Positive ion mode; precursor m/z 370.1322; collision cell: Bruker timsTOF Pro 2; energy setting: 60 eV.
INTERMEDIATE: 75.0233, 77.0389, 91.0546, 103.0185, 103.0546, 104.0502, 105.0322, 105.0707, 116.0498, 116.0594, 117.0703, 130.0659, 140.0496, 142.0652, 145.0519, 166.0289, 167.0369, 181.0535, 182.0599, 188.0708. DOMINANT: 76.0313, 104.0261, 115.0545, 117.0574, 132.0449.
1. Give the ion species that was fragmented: [M+H]+
2. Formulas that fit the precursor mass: C11H22ClFN7O2P (+1.1 ppm), C20H20ClN3O2 (+1.4 ppm), C23H16FN3O (-7.6 ppm), C11H21F2N7OS2 (+8.7 ppm); 93 CHNOPSFCl formulas within 10 ppm
3. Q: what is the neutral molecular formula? C20H20ClN3O2
4. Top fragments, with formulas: 181.0535 C9H10ClN2+, 167.0369 C8H8ClN2+, 132.0449 C8H6NO+, 117.0574 C8H7N+, 115.0545 C9H7+, 91.0546 C7H7+, 77.0389 C6H5+, 76.0313 C6H4+
5. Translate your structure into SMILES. C1CN(C(=O)c2cccc(C(=O)NC3CC3)c2)c2cc(Cl)ccc2N1C
